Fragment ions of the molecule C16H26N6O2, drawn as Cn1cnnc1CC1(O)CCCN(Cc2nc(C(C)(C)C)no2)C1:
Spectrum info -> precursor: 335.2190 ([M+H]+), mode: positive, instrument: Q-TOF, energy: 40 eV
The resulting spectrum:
{"peaks": [[94.0653, 9, "C6H8N+"], [96.0809, 3, "C6H10N+"], [98.0716, 35, "C4H8N3+"], [108.0811, 7, "C7H10N+"], [110.0716, 12, "C5H8N3+"], [112.0761, 100, "C6H10NO+"], [148.0871, 8, "C8H10N3+"], [162.1025, 6, "C9H12N3+"], [166.0980, 24, "C8H12N3O+"], [178.0979, 26, "C9H12N3O+"], [191.1296, 64, "C10H15N4+"], [209.1402, 36, "C10H17N4O+"]]}
